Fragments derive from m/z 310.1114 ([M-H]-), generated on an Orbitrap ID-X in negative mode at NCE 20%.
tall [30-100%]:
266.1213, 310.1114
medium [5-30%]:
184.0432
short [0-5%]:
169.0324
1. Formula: C15H21NO4S
2. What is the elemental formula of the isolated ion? C15H20NO4S-
3. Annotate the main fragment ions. 266.1213 C14H20NO2S-; 184.0432 C8H10NO2S-; 169.0324 C8H9O2S-
4. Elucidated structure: Cc1ccc(C)c(S(=O)(=O)N2CCCC2CCC(=O)O)c1
